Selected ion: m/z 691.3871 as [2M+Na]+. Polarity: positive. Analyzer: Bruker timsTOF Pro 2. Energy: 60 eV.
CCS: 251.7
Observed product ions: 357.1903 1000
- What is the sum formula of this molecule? C17H26N4O3
- RDBE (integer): 7
